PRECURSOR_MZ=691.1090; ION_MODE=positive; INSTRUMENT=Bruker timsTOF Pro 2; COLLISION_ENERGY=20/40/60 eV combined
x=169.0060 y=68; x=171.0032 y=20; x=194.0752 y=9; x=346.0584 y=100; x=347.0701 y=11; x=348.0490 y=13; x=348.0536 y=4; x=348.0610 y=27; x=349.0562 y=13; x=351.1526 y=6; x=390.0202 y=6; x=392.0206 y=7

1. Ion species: [2M+H]+
2. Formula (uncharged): C16H12ClN3O4
3. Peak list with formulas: 346.0584 C16H13ClN3O4+; 169.0060 C8H6ClO2+
4. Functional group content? amide; methoxy; benzene ring; aryl chloride
5. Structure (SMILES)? c1(-c2cccc(NC(=O)c3ccc(Cl)cc3OC)c2)noc(=O)[nH]1
